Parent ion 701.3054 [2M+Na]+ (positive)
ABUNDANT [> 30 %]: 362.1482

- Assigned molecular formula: C19H21N3O3
- Instrument: Bruker timsTOF Pro 2
- Which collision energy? 20 eV
- Collision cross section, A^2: 258.6
